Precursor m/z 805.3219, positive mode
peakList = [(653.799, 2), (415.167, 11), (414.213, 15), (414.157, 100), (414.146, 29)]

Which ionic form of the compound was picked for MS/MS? [2M+Na]+. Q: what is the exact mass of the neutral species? 391.1678. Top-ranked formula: C18H25N5O3S. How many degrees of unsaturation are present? 9. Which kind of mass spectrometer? Bruker timsTOF Pro 2. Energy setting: 20 eV. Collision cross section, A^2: 267.1.
